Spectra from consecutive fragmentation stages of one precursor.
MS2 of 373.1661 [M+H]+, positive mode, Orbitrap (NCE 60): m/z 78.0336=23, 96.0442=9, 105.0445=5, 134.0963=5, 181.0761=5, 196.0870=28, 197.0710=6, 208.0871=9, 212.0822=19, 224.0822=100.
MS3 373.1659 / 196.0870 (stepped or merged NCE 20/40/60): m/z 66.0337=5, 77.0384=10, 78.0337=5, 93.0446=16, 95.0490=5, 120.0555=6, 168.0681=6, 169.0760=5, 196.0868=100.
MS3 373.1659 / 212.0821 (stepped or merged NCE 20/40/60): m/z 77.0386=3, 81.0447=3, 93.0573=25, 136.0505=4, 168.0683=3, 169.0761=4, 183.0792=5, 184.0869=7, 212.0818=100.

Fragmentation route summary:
C22H21N4O2+, minus C10H11NO2 gives C12H10N3+
C22H21N4O2+, minus C10H11NO gives C12H10N3O+
1. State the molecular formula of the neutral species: C22H20N4O2
2. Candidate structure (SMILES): Cc1cccc(NC(=O)Cn2c(=O)n(-c3ccccc3)c3ncccc32)c1C
